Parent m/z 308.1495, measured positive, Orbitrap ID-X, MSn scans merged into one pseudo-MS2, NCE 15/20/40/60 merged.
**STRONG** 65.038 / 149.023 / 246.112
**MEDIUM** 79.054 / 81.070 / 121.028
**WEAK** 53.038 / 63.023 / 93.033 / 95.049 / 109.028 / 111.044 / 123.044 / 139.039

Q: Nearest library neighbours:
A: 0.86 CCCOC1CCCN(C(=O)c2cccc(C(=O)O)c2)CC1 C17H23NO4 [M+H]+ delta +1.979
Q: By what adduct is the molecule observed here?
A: [M+H]+
Q: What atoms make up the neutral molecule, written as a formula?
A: C16H21NO5
Q: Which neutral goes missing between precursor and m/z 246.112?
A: C2H6O2
Q: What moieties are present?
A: amide; alcohol; benzene ring
Q: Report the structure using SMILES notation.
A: c12ccc(C(=O)NCC3(OCCO)CCCC3)cc1OCO2
